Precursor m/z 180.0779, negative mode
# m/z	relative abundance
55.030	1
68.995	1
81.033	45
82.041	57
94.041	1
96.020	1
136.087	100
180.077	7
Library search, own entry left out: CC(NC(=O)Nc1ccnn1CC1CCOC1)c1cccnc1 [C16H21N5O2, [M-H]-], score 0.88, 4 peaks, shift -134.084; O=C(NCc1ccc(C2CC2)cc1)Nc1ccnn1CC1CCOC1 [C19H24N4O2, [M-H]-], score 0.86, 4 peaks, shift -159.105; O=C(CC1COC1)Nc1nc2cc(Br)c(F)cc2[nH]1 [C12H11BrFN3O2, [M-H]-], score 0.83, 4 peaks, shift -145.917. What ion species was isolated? [M-H]-. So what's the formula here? C8H11N3O2. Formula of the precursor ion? C8H10N3O2-. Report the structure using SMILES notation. O=C(O)C1CCc2nncn2CC1. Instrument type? Orbitrap ID-X. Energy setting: 30% (normalized).
